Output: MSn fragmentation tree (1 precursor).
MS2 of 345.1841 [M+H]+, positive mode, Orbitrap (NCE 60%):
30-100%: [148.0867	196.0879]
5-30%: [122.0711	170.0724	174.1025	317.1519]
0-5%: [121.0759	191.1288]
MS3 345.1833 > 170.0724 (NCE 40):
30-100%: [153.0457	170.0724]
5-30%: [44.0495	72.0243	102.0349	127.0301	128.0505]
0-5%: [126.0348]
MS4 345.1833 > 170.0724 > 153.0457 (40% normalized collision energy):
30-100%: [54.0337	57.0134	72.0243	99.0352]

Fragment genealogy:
C17H22FN6O+ -(C10H13N3)-> C7H9FN3O+ -(H3N)-> C7H6FN2O+
Formula: C17H21FN6O
What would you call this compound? 2-[4-(6-cyclobutylpyrimidin-4-yl)piperazin-1-yl]-5-fluoro-6-methyl-3,4-dihydropyrimidin-4-one
Give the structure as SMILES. Cc1nc(N2CCN(c3cc(C4CCC4)ncn3)CC2)[nH]c(=O)c1F
